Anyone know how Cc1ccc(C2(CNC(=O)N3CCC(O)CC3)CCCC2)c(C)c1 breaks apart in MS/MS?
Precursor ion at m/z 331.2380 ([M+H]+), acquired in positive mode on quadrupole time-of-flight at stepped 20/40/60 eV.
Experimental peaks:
79.055 3
81.071 3
84.082 55
91.055 13
98.097 4
102.092 50
103.055 3
110.061 4
117.070 4
119.086 100
127.087 8
128.071 49
145.098 34
187.148 3
225.160 21
331.239 97
Ion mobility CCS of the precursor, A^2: 182.8
